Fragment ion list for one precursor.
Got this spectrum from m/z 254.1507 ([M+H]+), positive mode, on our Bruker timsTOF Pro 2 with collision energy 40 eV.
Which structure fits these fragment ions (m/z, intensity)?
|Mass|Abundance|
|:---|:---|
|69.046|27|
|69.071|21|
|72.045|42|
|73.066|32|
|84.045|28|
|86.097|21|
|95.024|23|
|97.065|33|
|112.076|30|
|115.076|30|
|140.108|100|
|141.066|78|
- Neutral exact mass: 253.1426
- How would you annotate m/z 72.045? C3H6NO+
- Product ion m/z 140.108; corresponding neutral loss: C4H6N2O2
- Structurally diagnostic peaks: 86.097 = leucine/isoleucine immonium
- Composition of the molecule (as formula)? C12H19N3O3
- RDB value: 5
- Functional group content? carboxylic acid; amide; imidazole
- Candidate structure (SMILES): CCC(C)C(NC(=O)CCn1ccnc1)C(=O)O
